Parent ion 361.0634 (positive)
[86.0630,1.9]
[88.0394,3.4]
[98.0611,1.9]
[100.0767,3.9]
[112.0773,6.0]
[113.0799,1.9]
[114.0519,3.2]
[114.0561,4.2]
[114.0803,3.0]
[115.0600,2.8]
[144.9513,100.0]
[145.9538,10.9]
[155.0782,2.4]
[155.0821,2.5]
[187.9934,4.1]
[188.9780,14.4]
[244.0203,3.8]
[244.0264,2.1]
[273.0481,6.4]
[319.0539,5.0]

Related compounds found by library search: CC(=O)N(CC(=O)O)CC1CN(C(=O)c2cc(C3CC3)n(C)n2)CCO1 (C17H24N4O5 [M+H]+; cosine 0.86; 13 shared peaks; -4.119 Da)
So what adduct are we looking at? [M+H]+
Which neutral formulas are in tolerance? C17H16ClF3OS (-0.3 ppm), C14H17ClN2O5S (+4.0 ppm), C7H17ClF3N4O5P (-4.4 ppm), C9H13Cl2F3N8 (-8.6 ppm); 157 CHNOPSFCl formulas within 10 ppm
Elemental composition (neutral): C14H17ClN2O5S
Which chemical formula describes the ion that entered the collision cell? C14H18ClN2O5S+
Main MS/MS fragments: 273.0481 C11H14ClN2O2S+, 188.9780 C7H6ClO2S+, 144.9513 C5H2ClOS+
Are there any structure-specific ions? 100.0767 = methylene-morpholinium
Substructures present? carboxylic acid, amide, morpholine, thiophene, aryl chloride
Give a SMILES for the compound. CC(=O)N(CC(=O)O)CC1CN(C(=O)c2ccc(Cl)s2)CCO1
Instrument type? Bruker timsTOF Pro 2
Energy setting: 40 eV
Collision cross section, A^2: 177.5
